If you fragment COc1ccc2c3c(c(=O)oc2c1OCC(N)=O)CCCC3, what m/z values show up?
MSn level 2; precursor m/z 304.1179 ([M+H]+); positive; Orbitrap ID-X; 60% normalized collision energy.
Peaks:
s 30-100%: m/z 169.0651 [C12H9O+], 188.0469 [C11H8O3+], 201.0911 [C13H13O2+], 216.0782 [C13H12O3+], 229.0498 [C13H9O4+], 232.0731 [C13H12O4+], 244.0731 [C14H12O4+], 247.0965 [C14H15O4+]
